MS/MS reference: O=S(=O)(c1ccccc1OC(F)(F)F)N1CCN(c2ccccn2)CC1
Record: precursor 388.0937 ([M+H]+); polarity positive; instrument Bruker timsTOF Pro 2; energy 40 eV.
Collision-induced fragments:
95.0608; 1.00 | 107.0610; 0.08 | 121.0767; 0.08 | 78.0340; 0.06 | 388.0942; 0.05 | 108.0681; 0.05 | 119.0612; 0.04 | 94.0531; 0.03 | 133.0768; 0.03 | 162.1031; 0.02 | 120.0679; 0.02
CCS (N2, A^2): 175.4
